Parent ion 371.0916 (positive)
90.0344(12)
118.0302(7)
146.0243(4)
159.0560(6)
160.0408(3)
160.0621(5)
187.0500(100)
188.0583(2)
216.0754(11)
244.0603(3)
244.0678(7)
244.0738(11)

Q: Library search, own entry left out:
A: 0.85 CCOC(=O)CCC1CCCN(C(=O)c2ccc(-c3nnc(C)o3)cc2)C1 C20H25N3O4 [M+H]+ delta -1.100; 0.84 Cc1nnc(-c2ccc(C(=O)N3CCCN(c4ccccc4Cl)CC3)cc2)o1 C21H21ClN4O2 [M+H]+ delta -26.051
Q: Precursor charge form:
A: [M+H]+
Q: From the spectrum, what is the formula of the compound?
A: C18H15ClN4O3
Q: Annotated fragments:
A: 216.0754 C11H10N3O2+, 187.0500 C10H7N2O2+, 159.0560 C9H7N2O+, 118.0302 C7H4NO+, 90.0344 C6H4N+
Q: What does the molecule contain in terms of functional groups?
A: amide; benzene ring; aryl chloride
Q: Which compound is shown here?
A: N-(4-chlorophenyl)-2-{[4-(5-methyl-1,3,4-oxadiazol-2-yl)phenyl]formamido}acetamide
Q: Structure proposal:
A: Cc1nnc(-c2ccc(C(=O)NCC(=O)Nc3ccc(Cl)cc3)cc2)o1
Q: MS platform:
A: Bruker timsTOF Pro 2
Q: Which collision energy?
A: 20/40/60 eV combined
Q: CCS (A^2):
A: 273.4
